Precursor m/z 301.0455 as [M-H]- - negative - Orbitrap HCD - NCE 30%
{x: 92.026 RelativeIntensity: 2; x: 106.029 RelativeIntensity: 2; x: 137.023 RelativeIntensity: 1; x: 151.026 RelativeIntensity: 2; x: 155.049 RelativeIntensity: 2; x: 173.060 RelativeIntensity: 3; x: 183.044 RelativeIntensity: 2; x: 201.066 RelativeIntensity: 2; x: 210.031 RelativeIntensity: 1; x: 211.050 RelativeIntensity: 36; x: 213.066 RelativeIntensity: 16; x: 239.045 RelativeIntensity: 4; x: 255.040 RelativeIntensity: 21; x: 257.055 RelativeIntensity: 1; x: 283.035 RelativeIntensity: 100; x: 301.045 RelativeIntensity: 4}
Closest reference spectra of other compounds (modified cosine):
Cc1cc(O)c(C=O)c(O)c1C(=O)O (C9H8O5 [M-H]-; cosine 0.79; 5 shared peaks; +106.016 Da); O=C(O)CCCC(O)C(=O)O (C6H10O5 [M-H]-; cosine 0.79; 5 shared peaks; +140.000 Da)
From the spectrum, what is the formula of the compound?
C14H10N2O6
How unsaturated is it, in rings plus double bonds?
11
Canonical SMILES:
O=C(O)c1cc(N=Nc2ccc(O)c(C(=O)O)c2)ccc1O
Name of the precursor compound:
Olsalazine
